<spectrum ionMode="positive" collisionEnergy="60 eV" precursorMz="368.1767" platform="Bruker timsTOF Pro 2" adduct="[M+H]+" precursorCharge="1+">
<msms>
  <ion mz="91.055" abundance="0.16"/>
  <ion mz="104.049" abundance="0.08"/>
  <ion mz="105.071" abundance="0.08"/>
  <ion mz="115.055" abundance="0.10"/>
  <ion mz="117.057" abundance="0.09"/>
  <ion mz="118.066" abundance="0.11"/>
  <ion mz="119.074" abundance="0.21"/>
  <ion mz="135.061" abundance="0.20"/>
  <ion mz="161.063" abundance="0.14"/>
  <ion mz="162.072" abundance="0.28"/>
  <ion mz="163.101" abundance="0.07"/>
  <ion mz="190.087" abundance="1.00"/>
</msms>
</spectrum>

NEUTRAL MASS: 367.1696
PRECURSOR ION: C21H23FN3O2+
FRAGMENTS: 190.087 C11H12NO2+; 162.072 C10H9FN+; 161.063 C10H8FN+; 118.066 C8H8N+; 117.057 C8H7N+
FORMULA: C21H22FN3O2
RDBE: 12
GROUPS: amide; aniline nitrogen; benzene ring; indole; morpholine; aryl fluoride
SMILES: O=C(NCCc1c[nH]c2cc(F)ccc12)c1ccc(N2CCOCC2)cc1
NAME: N-[2-(6-fluoro-1H-indol-3-yl)ethyl]-4-(morpholin-4-yl)benzamide
